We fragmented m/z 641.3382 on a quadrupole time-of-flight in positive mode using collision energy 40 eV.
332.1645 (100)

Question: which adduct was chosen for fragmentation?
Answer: [2M+Na]+
Question: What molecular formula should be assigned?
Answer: C17H24FNO3
